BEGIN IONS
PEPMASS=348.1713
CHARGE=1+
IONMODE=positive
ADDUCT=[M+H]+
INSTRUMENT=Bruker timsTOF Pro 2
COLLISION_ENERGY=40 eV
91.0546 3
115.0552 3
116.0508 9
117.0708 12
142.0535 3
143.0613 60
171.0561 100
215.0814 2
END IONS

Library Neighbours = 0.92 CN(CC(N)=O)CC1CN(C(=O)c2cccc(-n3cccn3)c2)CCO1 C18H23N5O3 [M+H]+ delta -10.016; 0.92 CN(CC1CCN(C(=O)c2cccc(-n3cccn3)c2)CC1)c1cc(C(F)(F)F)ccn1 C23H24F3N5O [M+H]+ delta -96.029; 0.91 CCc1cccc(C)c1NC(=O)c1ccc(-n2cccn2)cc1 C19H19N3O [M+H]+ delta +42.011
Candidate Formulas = C21H21N3O2 (+1.9 ppm), C12H28Cl2FN5O (-4.2 ppm), C11H27F2N5OS2 (+4.4 ppm), C9H27FN7O2PS (-8.2 ppm), C26H21N (-9.7 ppm); 52 CHNOPSFCl formulas within 10 ppm
Formula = C21H21N3O2
Fragments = 171.0561 C10H7N2O+, 143.0613 C9H7N2+, 117.0708 C9H9+, 116.0508 C8H6N+, 115.0552 C9H7+
Rdbe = 13
Groups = amide, benzene ring, morpholine, pyrazole
Smiles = C1(Cc2ccccc2)CN(C(=O)c2cccc(-n3cccn3)c2)CCO1
